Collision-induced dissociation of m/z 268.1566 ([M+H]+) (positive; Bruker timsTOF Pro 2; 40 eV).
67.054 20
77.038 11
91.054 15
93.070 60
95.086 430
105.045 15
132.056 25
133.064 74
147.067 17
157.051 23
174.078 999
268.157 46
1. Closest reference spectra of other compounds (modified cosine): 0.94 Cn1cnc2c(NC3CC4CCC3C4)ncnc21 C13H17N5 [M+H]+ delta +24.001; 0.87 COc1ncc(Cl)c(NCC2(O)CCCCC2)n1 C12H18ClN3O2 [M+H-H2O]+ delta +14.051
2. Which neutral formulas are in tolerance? C15H17N5 (+3.5 ppm), C7H21N7O2S (+5.9 ppm), C11H23ClFN3O (-7.7 ppm), C12H23F2NOS (+9.3 ppm); 13 CHNOPSFCl formulas within 10 ppm
3. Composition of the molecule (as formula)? C15H17N5
4. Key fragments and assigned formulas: 174.078 C8H8N5+, 95.086 C7H11+, 93.070 C7H9+
5. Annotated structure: c1cnc(-c2ccnc(NC3CC4CCC3C4)n2)cn1
